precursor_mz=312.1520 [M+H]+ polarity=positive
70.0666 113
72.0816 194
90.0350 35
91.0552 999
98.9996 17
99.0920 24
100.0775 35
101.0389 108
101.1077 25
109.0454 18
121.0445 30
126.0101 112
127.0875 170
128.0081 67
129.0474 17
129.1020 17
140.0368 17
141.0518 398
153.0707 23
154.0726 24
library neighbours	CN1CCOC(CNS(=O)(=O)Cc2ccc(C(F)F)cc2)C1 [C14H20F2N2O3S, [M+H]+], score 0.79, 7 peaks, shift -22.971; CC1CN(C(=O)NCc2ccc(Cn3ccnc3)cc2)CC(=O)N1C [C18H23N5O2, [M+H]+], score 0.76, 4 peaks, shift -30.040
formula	C15H19F2N3O2
fragments	141.0518 C8H7F2+, 127.0875 C6H11N2O+, 121.0445 C8H6F+, 101.0389 C8H5+, 100.0775 C5H10NO+, 72.0816 C4H10N+, 70.0666 C4H8N+
smiles	CC1CN(C(=O)NCc2ccc(C(F)F)cc2)CC(=O)N1C
instrument	Bruker timsTOF Pro 2
collision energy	60 eV
ccs	169.9
